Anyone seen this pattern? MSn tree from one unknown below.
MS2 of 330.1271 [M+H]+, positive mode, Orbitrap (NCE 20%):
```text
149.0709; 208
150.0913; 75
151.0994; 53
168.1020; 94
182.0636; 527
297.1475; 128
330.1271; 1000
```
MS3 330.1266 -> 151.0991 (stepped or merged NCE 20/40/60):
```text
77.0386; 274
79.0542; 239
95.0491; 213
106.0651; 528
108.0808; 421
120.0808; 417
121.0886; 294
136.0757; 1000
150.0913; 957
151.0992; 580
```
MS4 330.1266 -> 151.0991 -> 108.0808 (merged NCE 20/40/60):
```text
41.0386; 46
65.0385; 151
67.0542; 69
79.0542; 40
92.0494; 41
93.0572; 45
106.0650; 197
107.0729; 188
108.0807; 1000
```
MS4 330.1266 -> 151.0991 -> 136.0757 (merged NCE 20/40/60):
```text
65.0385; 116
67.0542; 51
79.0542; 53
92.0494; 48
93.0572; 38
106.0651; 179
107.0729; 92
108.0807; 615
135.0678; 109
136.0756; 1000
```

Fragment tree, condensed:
C17H20N3O2S+ -(C8H7N2OS)-> C9H13NO+ -(C2H3O)-> C7H10N+
C17H20N3O2S+ -(C8H7N2OS)-> C9H13NO+ -(CH3)-> C8H10NO+
1. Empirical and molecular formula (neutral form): C17H19N3O2S
2. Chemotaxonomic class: Organoheterocyclic compounds / Benzimidazoles
3. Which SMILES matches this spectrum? COc1ccc2nc(SCc3ncc(C)c(OC)c3C)[nH]c2c1
4. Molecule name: Ufiprazole
